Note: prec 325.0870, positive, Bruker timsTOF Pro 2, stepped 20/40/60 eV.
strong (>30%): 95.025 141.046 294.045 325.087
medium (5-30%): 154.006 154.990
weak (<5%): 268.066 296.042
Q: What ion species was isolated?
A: [M+H]+
Q: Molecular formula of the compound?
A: C14H14ClFN4O2
Q: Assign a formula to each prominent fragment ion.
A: 294.045 C13H10ClFN3O2+, 268.066 C12H12ClFN3O+, 154.006 C7H5ClNO+
Q: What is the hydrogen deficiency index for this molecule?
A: 9
Q: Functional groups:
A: amide, benzene ring, pyrazole, aryl chloride
Q: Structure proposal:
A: CNC(=O)c1ccc(NC(=O)c2cnn(CCF)c2)cc1Cl
